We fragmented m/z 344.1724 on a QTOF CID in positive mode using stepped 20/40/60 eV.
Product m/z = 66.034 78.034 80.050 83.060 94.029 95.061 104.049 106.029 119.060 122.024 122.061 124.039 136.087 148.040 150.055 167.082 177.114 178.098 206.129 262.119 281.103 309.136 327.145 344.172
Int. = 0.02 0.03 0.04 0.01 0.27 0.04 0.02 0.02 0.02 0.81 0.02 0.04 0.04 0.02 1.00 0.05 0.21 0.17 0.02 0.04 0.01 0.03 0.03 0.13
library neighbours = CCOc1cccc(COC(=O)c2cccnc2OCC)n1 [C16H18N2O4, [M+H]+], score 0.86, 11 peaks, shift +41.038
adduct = [M+H]+
formula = C17H21N5O3
fragments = 178.098 C9H12N3O+; 177.114 C9H13N4+; 167.082 C8H11N2O2+; 150.055 C8H8NO2+; 124.039 C6H6NO2+; 122.024 C6H4NO2+; 95.061 C5H7N2+; 94.029 C5H4NO+
smiles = CCOc1ncccc1C(=O)NC1CCC(=O)NC1c1ccnn1C
